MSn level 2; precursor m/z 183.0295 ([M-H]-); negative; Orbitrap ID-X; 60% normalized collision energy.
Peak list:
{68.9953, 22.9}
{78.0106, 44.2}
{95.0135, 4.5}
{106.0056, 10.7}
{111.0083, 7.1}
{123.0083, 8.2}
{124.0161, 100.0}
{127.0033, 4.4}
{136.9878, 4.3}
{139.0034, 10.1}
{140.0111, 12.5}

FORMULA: C8H8O5
CLASS: Benzoic acids and derivatives
SMILES: COC(=O)c1cc(O)c(O)c(O)c1
NAME: Methyl gallate
